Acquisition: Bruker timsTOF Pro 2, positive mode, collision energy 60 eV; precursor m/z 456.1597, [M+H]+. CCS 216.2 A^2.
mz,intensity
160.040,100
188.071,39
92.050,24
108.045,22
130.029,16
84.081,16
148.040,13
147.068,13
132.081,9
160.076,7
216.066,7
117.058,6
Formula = C23H25N3O5S
Smiles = O=C(CCCN1C(=O)c2ccccc2C1=O)Nc1ccc(S(=O)(=O)N2CCCCC2)cc1
